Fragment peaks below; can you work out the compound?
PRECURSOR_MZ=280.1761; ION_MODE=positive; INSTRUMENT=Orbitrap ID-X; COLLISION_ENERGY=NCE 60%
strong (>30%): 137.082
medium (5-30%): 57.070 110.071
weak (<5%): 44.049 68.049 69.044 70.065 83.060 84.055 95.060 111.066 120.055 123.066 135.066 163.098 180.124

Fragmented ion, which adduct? [M+H]+
Annotated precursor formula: C13H22N5O2+
Assignment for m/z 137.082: C6H9N4+
In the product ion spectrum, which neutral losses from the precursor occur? C5H8O2 (a Boc group, as isobutene + CO2) to 180.124
Hallmark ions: 57.070 = butyl cation
Elemental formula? C13H21N5O2
Canonical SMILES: c1(N2CCN(C(=O)OC(C)(C)C)CC2)ncc(N)cn1
Name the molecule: tert-butyl 4-(5-aminopyrimidin-2-yl)piperazine-1-carboxylate
